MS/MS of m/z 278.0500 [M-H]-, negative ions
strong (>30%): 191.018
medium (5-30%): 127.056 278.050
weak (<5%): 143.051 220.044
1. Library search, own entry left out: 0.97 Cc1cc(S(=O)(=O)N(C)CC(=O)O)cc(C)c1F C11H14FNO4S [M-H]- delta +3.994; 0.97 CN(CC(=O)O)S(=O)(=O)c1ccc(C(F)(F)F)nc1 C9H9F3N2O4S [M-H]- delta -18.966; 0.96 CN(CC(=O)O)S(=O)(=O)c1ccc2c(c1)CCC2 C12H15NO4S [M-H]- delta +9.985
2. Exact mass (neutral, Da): 279.0565
3. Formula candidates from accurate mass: C8H16F3NO2S2 (-0.6 ppm), C5H13Cl2F2N7 (-1.7 ppm), C13H13NO4S (+2.7 ppm), C12H16Cl2FNO (-7.2 ppm); 33 CHNOPSFCl formulas within 10 ppm
4. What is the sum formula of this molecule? C13H13NO4S
5. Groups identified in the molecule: carboxylic acid, sulfonamide, benzene ring
6. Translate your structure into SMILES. c1(S(=O)(=O)N(C)CC(=O)O)ccc2ccccc2c1
7. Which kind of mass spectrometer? Bruker timsTOF Pro 2
8. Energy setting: 20 eV
9. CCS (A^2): 162.8
